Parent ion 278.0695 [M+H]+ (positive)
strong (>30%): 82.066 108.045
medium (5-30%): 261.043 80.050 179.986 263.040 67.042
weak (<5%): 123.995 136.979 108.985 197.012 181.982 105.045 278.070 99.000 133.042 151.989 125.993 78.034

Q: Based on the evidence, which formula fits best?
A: C13H12ClN3O2
Q: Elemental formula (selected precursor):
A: C13H13ClN3O2+
Q: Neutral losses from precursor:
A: H3N (ammonia) to 261.043
Q: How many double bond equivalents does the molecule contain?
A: 9
Q: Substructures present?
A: amide; benzene ring; aryl chloride
Q: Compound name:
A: N-(3-carbamoyl-4-chlorophenyl)-1-methyl-1H-pyrrole-2-carboxamide
Q: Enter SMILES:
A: O=C(N)c1cc(NC(=O)c2cccn2C)ccc1Cl
Q: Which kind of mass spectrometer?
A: Bruker timsTOF Pro 2
Q: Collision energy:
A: 20/40/60 eV combined
Q: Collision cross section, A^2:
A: 164.3
